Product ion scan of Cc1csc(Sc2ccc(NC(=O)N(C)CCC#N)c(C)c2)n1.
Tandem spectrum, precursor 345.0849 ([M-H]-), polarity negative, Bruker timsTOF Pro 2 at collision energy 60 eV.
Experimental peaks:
220.012 (0.02)
163.033 (0.04)
137.029 (0.10)
131.061 (0.04)
98.007 (1.00)
70.996 (0.06)
CCS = 188.9
